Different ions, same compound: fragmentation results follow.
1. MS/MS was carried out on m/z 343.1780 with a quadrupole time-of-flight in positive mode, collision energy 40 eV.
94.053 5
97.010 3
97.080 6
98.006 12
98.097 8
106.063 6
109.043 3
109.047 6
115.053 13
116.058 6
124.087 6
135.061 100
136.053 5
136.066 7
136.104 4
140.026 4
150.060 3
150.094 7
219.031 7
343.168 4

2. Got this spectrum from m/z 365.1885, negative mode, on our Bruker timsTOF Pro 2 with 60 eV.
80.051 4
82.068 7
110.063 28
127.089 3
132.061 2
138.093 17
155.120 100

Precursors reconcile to 320.1888 from 343.1780 as [M+Na]+, 320.1903 from 365.1885 as [M+HCOO]-.
1. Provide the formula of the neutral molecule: C18H25FN2O2
2. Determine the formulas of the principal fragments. from the [M+Na]+ precursor, 135.061 C9H8F+; 106.063 C5H9NNa+; 98.097 C6H12N+; 94.053 C5H6N2+
3. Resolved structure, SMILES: CCNC(=O)C1(NC(=O)CC(C)c2ccc(F)cc2)CCCC1
